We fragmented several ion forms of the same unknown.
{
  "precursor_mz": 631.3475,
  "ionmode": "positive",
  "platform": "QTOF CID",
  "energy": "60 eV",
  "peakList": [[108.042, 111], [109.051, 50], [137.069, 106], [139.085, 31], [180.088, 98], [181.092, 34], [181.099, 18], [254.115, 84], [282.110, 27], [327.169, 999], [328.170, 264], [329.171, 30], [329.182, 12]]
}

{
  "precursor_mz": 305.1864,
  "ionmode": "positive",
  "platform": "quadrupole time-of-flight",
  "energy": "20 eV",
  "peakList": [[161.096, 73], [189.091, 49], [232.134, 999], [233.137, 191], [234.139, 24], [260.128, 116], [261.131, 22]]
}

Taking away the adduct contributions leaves 304.1791 from 631.3475 as [2M+Na]+; 304.1791 from 305.1864 as [M+H]+.
Which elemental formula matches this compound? C17H24N2O3. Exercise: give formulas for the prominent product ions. from the [M+H]+ precursor, 260.128 C15H18NO3+, 232.134 C14H18NO2+, 189.091 C12H13O2+, 161.096 C11H13O+. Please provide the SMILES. CC(NC(=O)COc1cccc2c1CCCC2)C(=O)N(C)C.
